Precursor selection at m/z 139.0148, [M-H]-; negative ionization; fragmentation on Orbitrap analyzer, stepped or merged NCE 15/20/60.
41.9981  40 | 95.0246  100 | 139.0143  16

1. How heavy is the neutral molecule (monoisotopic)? 140.0222
2. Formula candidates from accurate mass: C3H6F2N2S (+0.7 ppm), C5H4N2O3 (-0.8 ppm)
3. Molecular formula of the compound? C5H4N2O3
4. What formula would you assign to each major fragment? 95.0246 C4H3N2O-, 41.9981 CNO-
5. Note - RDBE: 5
6. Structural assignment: c1(C(=O)O)cn[nH]c(=O)c1
